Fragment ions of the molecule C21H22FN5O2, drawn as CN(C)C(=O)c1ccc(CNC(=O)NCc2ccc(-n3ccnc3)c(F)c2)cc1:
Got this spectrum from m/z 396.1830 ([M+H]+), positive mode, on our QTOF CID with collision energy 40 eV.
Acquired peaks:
# tall
351.1257, 218.0730, 176.0692, 175.0672, 160.0399, 148.0628
# medium
192.0938, 134.0607
